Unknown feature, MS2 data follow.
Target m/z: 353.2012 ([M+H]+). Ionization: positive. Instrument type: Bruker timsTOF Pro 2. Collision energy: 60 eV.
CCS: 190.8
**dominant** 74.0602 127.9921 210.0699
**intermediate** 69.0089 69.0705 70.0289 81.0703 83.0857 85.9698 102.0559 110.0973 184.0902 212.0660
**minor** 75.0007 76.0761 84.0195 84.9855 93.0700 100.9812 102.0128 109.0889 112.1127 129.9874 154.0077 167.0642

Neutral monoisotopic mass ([M+H]+): 353.2012 - 1.0073 = 352.1939 Da
10 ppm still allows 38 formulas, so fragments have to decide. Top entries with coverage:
C17H28N4O2S +1.8 ppm, 98%
C14H26F2N4O4 +4.9 ppm, 94%
C17H25FN4O3 +8.1 ppm, 94%
Fragment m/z 84.9855 (C2HN2S+) is derivable from C17H28N4O2S only; C14H26F2N4O4 lacks the atoms for it.
C17H28N4O2S is favoured by the fragmentation data (+1.8 ppm; RDBE 6).
Sub-formulas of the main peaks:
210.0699 C9H12N3OS+, loss of C8H17NO
184.0902 C8H14N3S+, loss of C9H15NO2
127.9921 C3H2N3OS+, loss of C14H27NO
110.0973 C7H12N+, loss of C10H17N3O2S
102.0559 C4H8NO2+, loss of C13H21N3S
83.0857 C6H11+, loss of C11H18N4O2S
74.0602 C3H8NO+, loss of C14H21N3OS
70.0289 C3H4NO+, loss of C14H25N3OS
69.0705 C5H9+, loss of C12H20N4O2S
Spectrum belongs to 1-(5-cyclohexyl-1,3,4-thiadiazol-2-yl)-3-cyclopentyl-3-(2-methoxyethyl)urea (C17H28N4O2S); structure given as COCCN(C(=O)Nc1nnc(C2CCCCC2)s1)C1CCCC1.
